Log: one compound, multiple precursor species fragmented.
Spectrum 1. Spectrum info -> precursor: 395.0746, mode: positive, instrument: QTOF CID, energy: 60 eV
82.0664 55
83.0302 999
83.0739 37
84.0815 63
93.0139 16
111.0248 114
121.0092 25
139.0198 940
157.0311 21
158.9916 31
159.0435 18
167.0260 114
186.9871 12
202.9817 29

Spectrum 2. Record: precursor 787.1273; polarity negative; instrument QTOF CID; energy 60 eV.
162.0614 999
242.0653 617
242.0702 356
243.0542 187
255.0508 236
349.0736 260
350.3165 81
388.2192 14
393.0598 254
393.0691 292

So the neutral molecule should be 394.0673 from 395.0746 as [M+H]+, 394.0673 from 787.1273 as [2M-H]-.
Formula: C14H19FN2O6S2
Fragments: from the [M+H]+ precursor, 139.0198 C7H4FO2+; 111.0248 C6H4FO+; 84.0815 C5H10N+; 83.0739 C5H9N+; 82.0664 C5H8N+
Smiles: CN(C)S(=O)(=O)C1CCCN(S(=O)(=O)c2cc(F)cc(C(=O)O)c2)C1
